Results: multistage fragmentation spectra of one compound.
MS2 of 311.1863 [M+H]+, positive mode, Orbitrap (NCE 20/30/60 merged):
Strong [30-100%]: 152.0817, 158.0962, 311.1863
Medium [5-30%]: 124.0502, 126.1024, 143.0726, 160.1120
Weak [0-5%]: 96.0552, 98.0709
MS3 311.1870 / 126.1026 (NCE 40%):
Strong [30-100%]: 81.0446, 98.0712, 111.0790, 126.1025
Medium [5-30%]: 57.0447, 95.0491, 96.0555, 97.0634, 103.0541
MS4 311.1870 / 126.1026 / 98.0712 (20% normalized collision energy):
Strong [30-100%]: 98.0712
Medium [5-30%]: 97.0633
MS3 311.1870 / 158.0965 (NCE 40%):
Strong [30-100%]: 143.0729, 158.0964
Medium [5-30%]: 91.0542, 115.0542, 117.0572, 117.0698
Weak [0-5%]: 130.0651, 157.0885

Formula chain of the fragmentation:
C18H23N4O+, minus C12H11NO gives C6H12N3+, minus C2H4 gives C4H8N3+
C18H23N4O+, minus C7H11N3O gives C11H12N+
Question: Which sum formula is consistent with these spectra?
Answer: C18H22N4O
Question: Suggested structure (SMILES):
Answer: CCc1cc(NC(=O)C(C)c2cn(C)c3ccccc23)n(C)n1
